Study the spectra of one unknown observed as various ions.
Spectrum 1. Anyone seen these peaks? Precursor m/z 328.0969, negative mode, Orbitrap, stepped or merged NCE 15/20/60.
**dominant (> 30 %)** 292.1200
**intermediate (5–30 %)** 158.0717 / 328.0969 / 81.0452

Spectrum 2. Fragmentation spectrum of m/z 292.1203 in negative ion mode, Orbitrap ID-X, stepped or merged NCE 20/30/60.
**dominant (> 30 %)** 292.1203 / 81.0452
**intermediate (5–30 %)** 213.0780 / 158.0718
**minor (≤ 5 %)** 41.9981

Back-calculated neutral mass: 293.1275 from 328.0969 as [M+Cl]-; 293.1276 from 292.1203 as [M-H]-.
{"formula": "C16H15N5O", "fragments": "from the [M+Cl]- precursor, 292.1200 C16H14N5O-, 158.0717 C9H8N3-, 81.0452 C4H5N2-", "smiles": "n1cc(CNC(=O)c2cccnc2)ccc1-n1ccnc1C"}
